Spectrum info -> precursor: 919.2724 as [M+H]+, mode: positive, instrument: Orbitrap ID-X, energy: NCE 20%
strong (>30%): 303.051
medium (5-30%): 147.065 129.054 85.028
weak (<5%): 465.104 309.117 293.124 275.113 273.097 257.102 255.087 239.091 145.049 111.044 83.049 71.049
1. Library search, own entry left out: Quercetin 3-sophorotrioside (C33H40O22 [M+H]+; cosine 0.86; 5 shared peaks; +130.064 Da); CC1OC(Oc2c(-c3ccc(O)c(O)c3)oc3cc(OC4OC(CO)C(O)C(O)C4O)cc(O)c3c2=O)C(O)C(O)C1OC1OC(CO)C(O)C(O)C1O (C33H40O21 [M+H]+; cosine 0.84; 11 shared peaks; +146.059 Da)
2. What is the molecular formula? C39H50O25
3. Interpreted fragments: 303.051 C15H11O7+, 129.054 C6H9O3+, 85.028 C4H5O2+
4. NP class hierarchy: Shikimates and Phenylpropanoids; Flavonoids
5. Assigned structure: CC1OC(OCC2OC(Oc3c(-c4ccc(O)c(O)c4)oc4cc(O)cc(O)c4c3=O)C(OC3OC(C)C(O)C(OC4OC(CO)C(O)C(O)C4O)C3O)C(O)C2O)C(O)C(O)C1O
6. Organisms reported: Monteverdia aquifolia
